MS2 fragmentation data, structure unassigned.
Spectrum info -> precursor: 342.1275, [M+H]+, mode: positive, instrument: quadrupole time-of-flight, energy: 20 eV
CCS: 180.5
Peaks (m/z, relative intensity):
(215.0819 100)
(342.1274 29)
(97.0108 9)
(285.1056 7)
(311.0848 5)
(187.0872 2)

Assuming [M+H]+, what neutral mass results? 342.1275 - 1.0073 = 341.1202 Da.
Mass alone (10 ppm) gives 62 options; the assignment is C18H19N3O2S, error +1.2 ppm, RDBE 11.
Observed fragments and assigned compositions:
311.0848 C17H15N2O2S+, loss of methylamine (CH5N)
215.0819 C12H11N2O2+, loss of C6H9NS
97.0108 C5H5S+, loss of C13H15N3O2
Fragment-to-structure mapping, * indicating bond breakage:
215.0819 *C(=O)c1cn(C)nc1-c1ccccc1OC
97.0108 *Cc1ccsc1
Confirmed: COc1ccccc1-c1nn(C)cc1C(=O)N(C)Cc1ccsc1 (C18H19N3O2S).
